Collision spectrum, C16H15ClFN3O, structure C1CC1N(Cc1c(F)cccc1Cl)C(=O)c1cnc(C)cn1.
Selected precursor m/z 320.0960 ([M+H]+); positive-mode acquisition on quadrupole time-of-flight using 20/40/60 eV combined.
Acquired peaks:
93.0453 9
107.0298 9 C7H4F+
108.0375 6 C7H5F+
116.9912 2
121.0402 3 C6H5N2O+
143.0067 100 C7H5ClF+
148.0687 3 C10H9F+
183.0380 9 C10H9ClF+
320.0966 5 C16H16ClFN3O+
